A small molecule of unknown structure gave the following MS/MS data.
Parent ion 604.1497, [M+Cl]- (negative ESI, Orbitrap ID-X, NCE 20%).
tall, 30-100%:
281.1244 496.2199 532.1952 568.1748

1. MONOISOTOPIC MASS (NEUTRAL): 569.1808
2. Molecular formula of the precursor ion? C25H33Cl3N5O6-
3. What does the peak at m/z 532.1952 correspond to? C25H31ClN5O6-
4. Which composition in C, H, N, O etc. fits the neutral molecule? C25H33Cl2N5O6
5. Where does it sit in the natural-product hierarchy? Amino acids and Peptides; Oligopeptides; Cyclic peptides
6. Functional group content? lactam; alcohol; benzene ring; pyrrolidine
7. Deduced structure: CCC1NC(=O)C2C(Cl)C(Cl)CN2C(=O)C(CC)NC(=O)CC(c2ccccc2)NC(=O)C(CO)NC1=O
8. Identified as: actinc
9. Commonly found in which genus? Aster
